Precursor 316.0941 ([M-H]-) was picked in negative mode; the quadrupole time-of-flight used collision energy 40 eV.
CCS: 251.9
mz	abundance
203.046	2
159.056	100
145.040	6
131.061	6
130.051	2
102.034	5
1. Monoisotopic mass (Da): 317.1012
2. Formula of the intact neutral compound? C15H15N3O5
3. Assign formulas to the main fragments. 159.056 C9H7N2O-, 145.040 C8H5N2O-, 131.061 C8H7N2-
4. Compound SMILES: c12ccccc1c(=O)n(CC(=O)N1CCOCC1C(=O)O)cn2
